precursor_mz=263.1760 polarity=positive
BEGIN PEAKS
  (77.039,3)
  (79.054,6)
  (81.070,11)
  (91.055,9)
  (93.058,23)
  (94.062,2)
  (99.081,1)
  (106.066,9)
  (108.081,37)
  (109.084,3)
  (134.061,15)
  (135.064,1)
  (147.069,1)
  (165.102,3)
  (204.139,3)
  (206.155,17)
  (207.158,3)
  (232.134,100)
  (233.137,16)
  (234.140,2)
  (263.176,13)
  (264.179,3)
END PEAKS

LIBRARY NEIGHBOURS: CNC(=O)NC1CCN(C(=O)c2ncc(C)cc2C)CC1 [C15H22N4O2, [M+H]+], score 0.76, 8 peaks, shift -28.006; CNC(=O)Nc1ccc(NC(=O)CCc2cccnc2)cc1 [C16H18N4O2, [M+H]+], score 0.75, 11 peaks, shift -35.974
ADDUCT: [M+H]+
CANDIDATE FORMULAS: C8H22N8S (-0.3 ppm), C12H23FN2O3 (-2.1 ppm), C15H22N2O2 (+2.3 ppm), C13H27O3P (-4.0 ppm), C10H23ClN6 (+5.5 ppm); 7 CHNOPSFCl formulas within 10 ppm
FORMULA: C15H22N2O2
PRECURSOR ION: C15H23N2O2+
FRAGMENTS: 232.134 C14H18NO2+; 206.155 C13H20NO+; 108.081 C7H10N+
DIAGNOSTIC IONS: 77.039 = phenyl
SMILES: O=C(NC)c1cccc(NC(=O)CCC(C)C)c1C
INSTRUMENT: Bruker timsTOF Pro 2
COLLISION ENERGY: 20/40/60 eV combined
CCS: 171.4
